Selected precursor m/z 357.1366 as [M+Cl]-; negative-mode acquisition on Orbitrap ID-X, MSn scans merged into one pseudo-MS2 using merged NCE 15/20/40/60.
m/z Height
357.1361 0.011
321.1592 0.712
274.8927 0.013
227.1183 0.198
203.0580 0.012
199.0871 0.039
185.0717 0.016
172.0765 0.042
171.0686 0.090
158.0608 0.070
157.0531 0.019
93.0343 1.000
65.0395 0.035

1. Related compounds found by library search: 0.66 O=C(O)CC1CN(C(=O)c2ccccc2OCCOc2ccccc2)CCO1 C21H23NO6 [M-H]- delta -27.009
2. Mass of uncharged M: 322.1681
3. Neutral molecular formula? C20H22N2O2
4. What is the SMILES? Cc1ccc2[nH]c(CNCCCOc3ccccc3)cc(=O)c2c1
